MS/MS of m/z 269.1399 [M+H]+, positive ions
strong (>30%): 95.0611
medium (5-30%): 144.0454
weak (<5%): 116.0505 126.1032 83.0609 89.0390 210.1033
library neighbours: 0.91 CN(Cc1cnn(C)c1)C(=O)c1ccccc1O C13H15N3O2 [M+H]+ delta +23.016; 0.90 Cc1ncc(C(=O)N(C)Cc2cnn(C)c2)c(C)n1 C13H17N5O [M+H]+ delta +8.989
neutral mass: 268.1324
formula: C15H16N4O
fragments: 144.0454 C9H6NO+; 126.1032 C6H12N3+; 116.0505 C8H6N+; 95.0611 C5H7N2+; 83.0609 C4H7N2+
smiles: c1cn(C)c(CN(C)C(=O)c2cc3ccccc3[nH]2)n1
instrument: Bruker timsTOF Pro 2
collision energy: 40 eV
ccs: 165.2
